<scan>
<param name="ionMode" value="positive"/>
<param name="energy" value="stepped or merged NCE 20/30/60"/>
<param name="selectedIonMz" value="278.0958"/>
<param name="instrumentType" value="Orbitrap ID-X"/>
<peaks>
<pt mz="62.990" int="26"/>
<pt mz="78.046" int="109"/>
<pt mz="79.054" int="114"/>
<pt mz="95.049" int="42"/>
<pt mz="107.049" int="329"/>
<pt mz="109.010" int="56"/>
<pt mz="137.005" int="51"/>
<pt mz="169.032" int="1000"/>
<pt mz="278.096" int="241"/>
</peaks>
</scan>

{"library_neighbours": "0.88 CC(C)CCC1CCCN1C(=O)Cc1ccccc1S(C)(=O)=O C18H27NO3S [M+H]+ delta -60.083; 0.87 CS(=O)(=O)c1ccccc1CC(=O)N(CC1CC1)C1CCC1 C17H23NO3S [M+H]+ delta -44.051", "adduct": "[M+H]+", "formula": "C13H15N3O2S", "fragments": "169.032 C8H9O2S+; 137.005 C7H5OS+; 109.010 C6H5S+; 79.054 C6H7+; 78.046 C6H6+", "groups": "sulfone, benzene ring", "smiles": "c1(C2CC2)cn(Cc2ccccc2S(C)(=O)=O)nn1"}
